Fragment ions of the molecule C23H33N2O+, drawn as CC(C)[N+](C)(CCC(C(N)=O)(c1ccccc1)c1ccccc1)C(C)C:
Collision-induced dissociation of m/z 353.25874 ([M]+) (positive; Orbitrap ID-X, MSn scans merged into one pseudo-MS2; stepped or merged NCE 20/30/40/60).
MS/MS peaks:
above 30% of base peak at m/z 104.04936, 182.09638, 238.12248.
5-30% at m/z 65.03847, 91.05412, 95.04905, 115.05413, 116.14321, 117.06978, 132.04430, 210.09129.
below 5% at m/z 165.06981.
